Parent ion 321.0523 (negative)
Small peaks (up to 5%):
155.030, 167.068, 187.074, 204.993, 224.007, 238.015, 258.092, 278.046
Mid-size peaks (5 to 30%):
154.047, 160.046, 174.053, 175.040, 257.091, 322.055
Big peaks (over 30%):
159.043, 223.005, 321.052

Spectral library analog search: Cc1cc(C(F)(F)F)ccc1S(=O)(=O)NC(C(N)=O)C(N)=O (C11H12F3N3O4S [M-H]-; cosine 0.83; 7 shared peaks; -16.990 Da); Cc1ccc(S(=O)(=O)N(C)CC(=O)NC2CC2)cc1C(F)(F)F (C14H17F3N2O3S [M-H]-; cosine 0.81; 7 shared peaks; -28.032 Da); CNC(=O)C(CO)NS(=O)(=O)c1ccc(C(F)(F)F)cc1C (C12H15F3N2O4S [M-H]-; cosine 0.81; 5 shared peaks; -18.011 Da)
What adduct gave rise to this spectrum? [M-H]-
Formula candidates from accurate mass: C12H13F3N2O3S (-1.0 ppm), C10H13ClF2N6S (+5.2 ppm), C11H12F2N2O7 (-5.2 ppm), C17H10F4O2 (-6.6 ppm), C17H11ClN4O (-8.0 ppm); 95 CHNOPSFCl formulas within 10 ppm
Which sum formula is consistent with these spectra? C12H13F3N2O3S
Note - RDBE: 6
Annotated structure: Cc1cc(C(F)(F)F)ccc1S(=O)(=O)NC1(C(N)=O)CC1
Instrument: Bruker timsTOF Pro 2
CE: 20/40/60 eV combined
CCS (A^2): 174.0
